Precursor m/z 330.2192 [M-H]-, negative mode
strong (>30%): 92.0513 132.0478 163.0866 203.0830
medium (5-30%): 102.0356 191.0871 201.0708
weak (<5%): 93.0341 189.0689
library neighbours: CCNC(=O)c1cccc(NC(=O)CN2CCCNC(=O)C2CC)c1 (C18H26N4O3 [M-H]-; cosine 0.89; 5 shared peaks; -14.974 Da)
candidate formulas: C19H29N3O2 (+1.5 ppm), C14H30ClN7 (+4.1 ppm), C14H29F4N3O (+5.4 ppm), C15H25N9 (+9.6 ppm); 13 CHNOPSFCl formulas within 10 ppm
formula: C19H29N3O2
smiles: CCNC(=O)c1cccc(NC(=O)CN(C)C2CCC(C)CC2)c1
name: N-ethyl-3-{2-[methyl(4-methylcyclohexyl)amino]acetamido}benzamide
instrument: Bruker timsTOF Pro 2
collision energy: 60 eV
ccs: 191.9
